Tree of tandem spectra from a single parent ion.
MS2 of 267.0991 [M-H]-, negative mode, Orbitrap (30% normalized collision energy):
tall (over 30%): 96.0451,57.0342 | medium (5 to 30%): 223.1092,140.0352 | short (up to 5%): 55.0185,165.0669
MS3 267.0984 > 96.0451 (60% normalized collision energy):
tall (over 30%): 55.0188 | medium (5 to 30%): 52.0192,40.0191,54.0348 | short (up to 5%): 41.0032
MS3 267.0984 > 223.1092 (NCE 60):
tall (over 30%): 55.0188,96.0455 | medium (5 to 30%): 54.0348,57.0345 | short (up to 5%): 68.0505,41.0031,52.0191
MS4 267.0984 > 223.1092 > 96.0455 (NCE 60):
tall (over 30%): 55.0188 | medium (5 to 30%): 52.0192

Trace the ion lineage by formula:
C12H15N2O5- -(C7H9NO4)-> C5H6NO-
C12H15N2O5- -(CO2)-> C11H15N2O3- -(C6H9NO2)-> C5H6NO-
{"formula": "C12H16N2O5", "smiles": "Cc1nc(C)c(C(=O)N2CCOCC2CC(=O)O)o1"}
